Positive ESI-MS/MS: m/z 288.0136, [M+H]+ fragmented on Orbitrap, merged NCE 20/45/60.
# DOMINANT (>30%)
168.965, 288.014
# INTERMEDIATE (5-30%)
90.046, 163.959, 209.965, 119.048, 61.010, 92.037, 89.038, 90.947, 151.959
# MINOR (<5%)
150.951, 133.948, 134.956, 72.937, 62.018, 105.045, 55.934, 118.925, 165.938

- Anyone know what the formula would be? C13H10BrN3
- Which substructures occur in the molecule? aniline nitrogen, nitrile, benzene ring, pyridine, aryl bromide
- Structure, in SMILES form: c1ccc(CNc2ccc(C#N)nc2)cc1Br
